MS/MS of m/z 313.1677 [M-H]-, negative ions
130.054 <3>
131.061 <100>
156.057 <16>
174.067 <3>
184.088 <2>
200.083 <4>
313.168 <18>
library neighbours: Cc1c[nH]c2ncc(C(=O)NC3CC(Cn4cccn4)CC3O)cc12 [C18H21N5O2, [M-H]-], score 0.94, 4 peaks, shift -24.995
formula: C17H22N4O2
precursor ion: C17H21N4O2-
smiles: Cc1c(C(=O)NC2CCN(C(=O)C(C)C)C2)ccc2[nH]ncc12
instrument: Bruker timsTOF Pro 2
collision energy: 40 eV
ccs: 189.2
